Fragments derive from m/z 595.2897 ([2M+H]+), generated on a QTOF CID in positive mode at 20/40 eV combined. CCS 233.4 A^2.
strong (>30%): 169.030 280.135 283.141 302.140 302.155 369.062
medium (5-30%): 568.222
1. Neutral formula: C15H23NO3S
2. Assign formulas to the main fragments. 280.135 C15H22NO2S+; 169.030 C8H9O2S+
3. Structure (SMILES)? O=S(=O)(NC1CCCCCC1O)c1ccc(C)cc1C
4. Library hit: N-[(1R,2R)-2-hydroxycycloheptyl]-2,4-dimethylbenzene-1-sulfonamide
